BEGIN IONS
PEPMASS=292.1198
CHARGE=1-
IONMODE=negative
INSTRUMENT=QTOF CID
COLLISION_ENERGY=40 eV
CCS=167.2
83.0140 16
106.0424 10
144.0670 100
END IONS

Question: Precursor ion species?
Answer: [M-H]-
Question: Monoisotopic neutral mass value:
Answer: 293.1263
Question: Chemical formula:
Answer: C15H19NO5
Question: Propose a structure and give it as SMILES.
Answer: COc1ccccc1CC(=O)N1CCOCC1CC(=O)O
